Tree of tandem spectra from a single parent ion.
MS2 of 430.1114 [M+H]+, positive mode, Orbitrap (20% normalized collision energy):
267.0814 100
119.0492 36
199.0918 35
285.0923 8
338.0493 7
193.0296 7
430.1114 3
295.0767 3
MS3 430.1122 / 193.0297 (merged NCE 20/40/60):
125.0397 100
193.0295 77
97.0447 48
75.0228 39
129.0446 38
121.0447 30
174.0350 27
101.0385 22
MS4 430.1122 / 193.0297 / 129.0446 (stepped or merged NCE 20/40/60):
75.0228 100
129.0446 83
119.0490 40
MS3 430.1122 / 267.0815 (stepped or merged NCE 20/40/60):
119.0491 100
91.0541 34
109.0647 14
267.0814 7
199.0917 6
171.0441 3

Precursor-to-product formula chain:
C22H21FNO5S+, minus C5H9NO3S gives C17H12FO2+
Formula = C22H20FNO5S
Smiles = Cc1ccc(C(O)=C2C(=O)C(=O)N(C3CCS(=O)(=O)C3)C2c2ccccc2F)cc1
